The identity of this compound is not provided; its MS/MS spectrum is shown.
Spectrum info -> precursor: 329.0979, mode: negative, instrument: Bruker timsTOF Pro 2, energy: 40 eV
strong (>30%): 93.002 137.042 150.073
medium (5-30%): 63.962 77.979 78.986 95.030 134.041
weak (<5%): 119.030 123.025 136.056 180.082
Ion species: [M-H]-
Molecular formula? C14H19FN2O4S
Structure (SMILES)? CS(=O)(=O)CCNC(=O)N1CCOC(c2cccc(F)c2)C1
